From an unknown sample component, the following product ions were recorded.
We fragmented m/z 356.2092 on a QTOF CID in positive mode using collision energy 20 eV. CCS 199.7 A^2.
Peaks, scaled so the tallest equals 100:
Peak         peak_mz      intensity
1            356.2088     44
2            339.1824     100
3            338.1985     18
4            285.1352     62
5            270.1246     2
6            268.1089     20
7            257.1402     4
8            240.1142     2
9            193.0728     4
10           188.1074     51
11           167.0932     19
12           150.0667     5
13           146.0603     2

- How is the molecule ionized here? [M+H]+
- Which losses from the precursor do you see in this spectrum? H3N (ammonia) to 339.1824
- Elemental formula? C19H25N5O2
- Which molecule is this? 4-(4-{[methyl(prop-2-en-1-yl)amino]methyl}benzamido)-3-(propan-2-yl)-1H-pyrazole-5-carboxamide
- Suggested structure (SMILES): C=CCN(C)Cc1ccc(C(=O)Nc2c(C(C)C)n[nH]c2C(N)=O)cc1
